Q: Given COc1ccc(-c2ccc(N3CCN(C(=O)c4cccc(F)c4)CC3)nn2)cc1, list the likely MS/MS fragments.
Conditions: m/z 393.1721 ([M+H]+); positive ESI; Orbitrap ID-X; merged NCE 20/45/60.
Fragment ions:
113.0394 7
123.0238 84
166.0662 4
187.0866 3
192.0817 3
228.1133 7
269.1400 4
393.1718 100
